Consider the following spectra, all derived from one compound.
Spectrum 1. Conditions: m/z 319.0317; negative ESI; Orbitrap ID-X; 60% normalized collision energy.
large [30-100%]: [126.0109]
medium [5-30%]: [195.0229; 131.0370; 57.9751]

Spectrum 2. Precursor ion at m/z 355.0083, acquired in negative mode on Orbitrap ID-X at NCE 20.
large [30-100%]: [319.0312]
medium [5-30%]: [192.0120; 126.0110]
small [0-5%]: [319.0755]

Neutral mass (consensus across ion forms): 320.0390 from 319.0317 as [M-H]-, 320.0389 from 355.0083 as [M+Cl]-
{"formula": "C15H13ClN2O2S", "fragments": "from the [M-H]- precursor, 195.0229 C8H7N2O2S-, 57.9751 CNS-", "smiles": "S=C(NCc1ccc2c(c1)OCO2)Nc1ccc(Cl)cc1", "name": "1-(1,3-benzodioxol-5-ylmethyl)-3-(4-chlorophenyl)thiourea"}
